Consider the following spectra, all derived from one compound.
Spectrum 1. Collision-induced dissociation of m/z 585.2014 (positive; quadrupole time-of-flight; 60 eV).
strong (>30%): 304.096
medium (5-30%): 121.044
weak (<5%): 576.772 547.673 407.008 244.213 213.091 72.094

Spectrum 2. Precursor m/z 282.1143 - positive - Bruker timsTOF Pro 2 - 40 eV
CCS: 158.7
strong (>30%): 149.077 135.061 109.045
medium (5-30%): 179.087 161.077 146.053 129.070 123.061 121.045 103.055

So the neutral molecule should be 281.1061 from 585.2014 as [2M+Na]+, 281.1070 from 282.1143 as [M+H]+.
{"formula": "C14H16FNO4", "fragments": "from the [M+H]+ precursor, 161.077 C11H10F+, 149.077 C10H10F+, 135.061 C9H8F+, 123.061 C8H8F+, 109.045 C7H6F+", "smiles": "O=C(O)CNC(=O)C1(c2cccc(F)c2)CCOCC1"}
